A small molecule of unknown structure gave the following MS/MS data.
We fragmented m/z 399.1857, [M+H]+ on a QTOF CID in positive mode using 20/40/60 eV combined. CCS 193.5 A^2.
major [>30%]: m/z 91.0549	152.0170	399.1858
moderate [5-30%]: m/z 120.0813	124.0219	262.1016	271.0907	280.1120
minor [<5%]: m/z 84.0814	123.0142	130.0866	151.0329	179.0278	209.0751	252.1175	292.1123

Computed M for [M+H]+: 399.1857 - 1.0073 = 398.1784
Formula: C21H26N4O2S, +2.0 ppm, RDBE 11 (one of 102 candidates at 10 ppm).
MS2 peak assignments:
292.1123 C14H18N3O2S+, loss of C7H9N
271.0907 C15H15N2OS+, loss of C6H12N2O
262.1016 C13H16N3OS+, loss of C8H11NO
152.0170 C7H6NOS+, loss of C14H21N3O
124.0219 C6H6NS+, loss of C15H21N3O2
120.0813 C8H10N+, loss of C13H17N3O2S
91.0549 C7H7+, loss of C14H20N4O2S; benzyl/tropylium
Likely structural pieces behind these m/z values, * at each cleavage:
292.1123 *CC(C(=O)N1CCCNC(=O)C1C)C(C*)c1nccs1
271.0907 *C(=O)C1CN(Cc2ccccc2)CC1c1nccs1
91.0549 *Cc1ccccc1
The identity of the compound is CC1C(=O)NCCCN1C(=O)C1CN(Cc2ccccc2)CC1c1nccs1, formula C21H26N4O2S.
